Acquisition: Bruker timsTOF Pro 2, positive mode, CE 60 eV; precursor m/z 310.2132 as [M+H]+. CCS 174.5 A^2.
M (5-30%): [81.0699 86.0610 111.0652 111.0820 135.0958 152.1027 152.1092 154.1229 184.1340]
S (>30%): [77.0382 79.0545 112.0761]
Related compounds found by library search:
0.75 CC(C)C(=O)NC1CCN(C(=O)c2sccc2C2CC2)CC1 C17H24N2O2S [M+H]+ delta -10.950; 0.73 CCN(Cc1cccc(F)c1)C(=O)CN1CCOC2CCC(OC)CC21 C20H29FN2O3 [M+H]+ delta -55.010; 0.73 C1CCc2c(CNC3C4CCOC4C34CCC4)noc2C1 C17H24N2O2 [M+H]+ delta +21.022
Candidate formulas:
C13H28FN3O4 (-1.5 ppm), C16H27N3O3 (+2.2 ppm), C14H32NO4P (-3.1 ppm), C13H31N3O3S (-8.7 ppm); 14 CHNOPSFCl formulas within 10 ppm
Neutral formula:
C16H27N3O3
For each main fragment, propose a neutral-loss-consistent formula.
184.1340 C10H18NO2+, 154.1229 C9H16NO+, 152.1092 C9H14NO+, 112.0761 C6H10NO+, 111.0820 C7H11O+, 86.0610 C4H8NO+, 79.0545 C6H7+, 77.0382 C6H5+
Structure, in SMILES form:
COC1CCC2OCCN(Cc3nc(CC(C)C)no3)C2C1
